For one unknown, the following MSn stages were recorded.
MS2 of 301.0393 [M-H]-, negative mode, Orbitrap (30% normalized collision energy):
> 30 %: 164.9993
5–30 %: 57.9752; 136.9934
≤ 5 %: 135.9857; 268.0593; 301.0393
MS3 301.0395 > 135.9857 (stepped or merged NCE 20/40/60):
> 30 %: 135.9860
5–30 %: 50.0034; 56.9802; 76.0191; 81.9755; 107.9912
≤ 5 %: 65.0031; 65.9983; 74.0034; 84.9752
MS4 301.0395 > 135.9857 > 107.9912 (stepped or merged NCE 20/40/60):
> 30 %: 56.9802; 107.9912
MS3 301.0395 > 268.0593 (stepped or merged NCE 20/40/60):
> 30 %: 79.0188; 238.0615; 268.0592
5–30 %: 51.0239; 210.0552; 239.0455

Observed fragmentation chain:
C13H9N4O3S- -(HS)-> C13H8N4O3-
formula: C13H10N4O3S
smiles: c1cc([N+](=O)[O-])ccc1CSc1n[nH]c(-c2ccco2)n1
